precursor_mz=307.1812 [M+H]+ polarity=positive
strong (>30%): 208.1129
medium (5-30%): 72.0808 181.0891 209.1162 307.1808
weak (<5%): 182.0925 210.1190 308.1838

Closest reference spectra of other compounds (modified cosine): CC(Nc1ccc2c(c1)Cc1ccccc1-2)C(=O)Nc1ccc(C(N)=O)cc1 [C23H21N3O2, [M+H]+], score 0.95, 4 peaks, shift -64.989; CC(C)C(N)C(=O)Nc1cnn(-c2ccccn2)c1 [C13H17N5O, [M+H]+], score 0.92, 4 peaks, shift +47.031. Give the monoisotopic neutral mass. 306.1732. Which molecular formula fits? C20H22N2O. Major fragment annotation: 208.1129 C15H14N+, 181.0891 C13H11N+, 72.0808 C4H10N+. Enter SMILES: CC(Nc1ccc2c(c1)Cc1ccccc1-2)C(=O)N1CCCC1. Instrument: Bruker timsTOF Pro 2. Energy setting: 20 eV. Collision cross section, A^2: 180.1.
